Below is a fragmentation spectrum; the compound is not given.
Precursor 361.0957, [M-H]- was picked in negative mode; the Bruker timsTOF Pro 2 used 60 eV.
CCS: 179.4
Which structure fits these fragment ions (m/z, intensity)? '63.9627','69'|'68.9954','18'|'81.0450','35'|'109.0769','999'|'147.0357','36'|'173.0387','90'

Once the [M-H]- adduct is accounted for, M = 361.0957 + 1.0073 = 362.1030 Da.
Taking C14H17F3N4O2S from the 119 candidates at 10 ppm (+1.5 ppm error, RDBE 7).
Annotated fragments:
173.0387 C6H9N2O2S-, loss of C8H7F3N2
109.0769 C6H9N2-, loss of C8H7F3N2O2S
81.0450 C4H5N2-, loss of C10H11F3N2O2S
63.9627 O2S-, loss of C14H16F3N4
Observed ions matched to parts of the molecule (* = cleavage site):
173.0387 *S(=O)(=O)c1cn(CC)c(C)n1
109.0769 *c1cn(CC)c(C)n1
81.0450 *c1cn(*)c(C)n1
Identified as S(=O)(=O)(Nc1ccccc1NCC(F)(F)F)c1cn(CC)c(C)n1 (molecular formula C14H17F3N4O2S).
